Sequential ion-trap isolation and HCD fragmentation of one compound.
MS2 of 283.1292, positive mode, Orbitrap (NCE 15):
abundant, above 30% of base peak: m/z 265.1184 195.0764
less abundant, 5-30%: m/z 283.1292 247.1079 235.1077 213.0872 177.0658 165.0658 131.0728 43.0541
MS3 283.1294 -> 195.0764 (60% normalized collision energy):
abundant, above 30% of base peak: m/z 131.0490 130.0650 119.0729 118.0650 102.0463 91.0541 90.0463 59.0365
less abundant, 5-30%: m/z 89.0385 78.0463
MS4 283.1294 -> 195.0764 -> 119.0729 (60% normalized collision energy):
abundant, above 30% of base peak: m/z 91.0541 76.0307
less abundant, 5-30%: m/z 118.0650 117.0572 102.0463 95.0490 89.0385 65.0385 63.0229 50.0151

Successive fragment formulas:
C13H19N2O5+ -(C4H8O2)-> C9H11N2O3+ -(CH2NO3)-> C8H9N+
{"adduct": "[M+H]+", "formula": "C13H18N2O5", "class": "Benzene and substituted derivatives", "name": "Corynecin III", "smiles": "CC(C)C(=O)NC(CO)C(O)c1ccc([N+](=O)[O-])cc1"}
